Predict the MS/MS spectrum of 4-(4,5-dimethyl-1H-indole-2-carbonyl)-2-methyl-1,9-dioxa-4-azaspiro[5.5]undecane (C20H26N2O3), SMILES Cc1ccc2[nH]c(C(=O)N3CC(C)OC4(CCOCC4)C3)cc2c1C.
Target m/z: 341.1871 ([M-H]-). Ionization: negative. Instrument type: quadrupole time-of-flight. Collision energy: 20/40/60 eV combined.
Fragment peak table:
# > 30 %
341.1876 [C20H25N2O3-] / 144.0819 [C10H10N-]
# 5–30 %
188.0718 / 143.0744 [C10H9N-]
# ≤ 5 %
227.1192 [C14H15N2O-] / 142.0663 [C10H8N-] / 129.0582 [C9H7N-]
CCS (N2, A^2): 188.8
